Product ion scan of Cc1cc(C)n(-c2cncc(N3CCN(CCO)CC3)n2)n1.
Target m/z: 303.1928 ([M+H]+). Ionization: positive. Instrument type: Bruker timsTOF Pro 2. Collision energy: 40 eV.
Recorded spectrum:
+++ (> 30 %):
216.1248
++ (5–30 %):
88.0757,242.1405,136.0873,70.0654,109.0768,123.0926,189.1143,110.0840,148.0875,154.1105,175.0984
Collision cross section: 167.8
